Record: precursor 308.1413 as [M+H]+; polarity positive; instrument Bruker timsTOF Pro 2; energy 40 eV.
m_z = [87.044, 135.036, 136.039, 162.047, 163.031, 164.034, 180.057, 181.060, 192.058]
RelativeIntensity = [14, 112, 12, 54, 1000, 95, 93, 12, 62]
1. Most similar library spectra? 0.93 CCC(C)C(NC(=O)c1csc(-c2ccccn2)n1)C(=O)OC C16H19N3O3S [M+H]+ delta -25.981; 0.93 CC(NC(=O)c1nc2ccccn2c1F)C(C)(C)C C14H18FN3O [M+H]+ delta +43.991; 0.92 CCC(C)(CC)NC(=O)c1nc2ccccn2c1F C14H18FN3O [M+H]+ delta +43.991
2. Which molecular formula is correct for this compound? C15H18FN3O3
3. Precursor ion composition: C15H19FN3O3+
4. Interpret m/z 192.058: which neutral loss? C6H12O2
5. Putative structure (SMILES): COC(=O)CCN(C(=O)c1nc2ccccn2c1F)C(C)C
